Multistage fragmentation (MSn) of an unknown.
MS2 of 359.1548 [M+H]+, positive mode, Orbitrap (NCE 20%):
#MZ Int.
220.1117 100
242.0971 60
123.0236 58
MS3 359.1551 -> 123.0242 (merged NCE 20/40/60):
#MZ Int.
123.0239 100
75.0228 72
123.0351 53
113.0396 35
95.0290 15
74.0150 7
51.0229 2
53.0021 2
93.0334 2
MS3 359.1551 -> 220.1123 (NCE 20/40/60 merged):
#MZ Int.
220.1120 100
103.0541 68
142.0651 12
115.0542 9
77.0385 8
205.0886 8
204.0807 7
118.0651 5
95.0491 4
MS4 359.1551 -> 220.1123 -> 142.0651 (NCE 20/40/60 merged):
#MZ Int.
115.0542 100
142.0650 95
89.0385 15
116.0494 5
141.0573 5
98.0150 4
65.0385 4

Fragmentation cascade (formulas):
C23H20FN2O+ -(C16H16N2)-> C7H4FO+
C23H20FN2O+ -(C7H6FNO)-> C16H14N+ -(C6H6)-> C10H8N+
Formula: C23H19FN2O
Smiles: c1cccc(C(CNC(=O)c2ccc(F)cc2)c2c[nH]c3ccccc23)c1
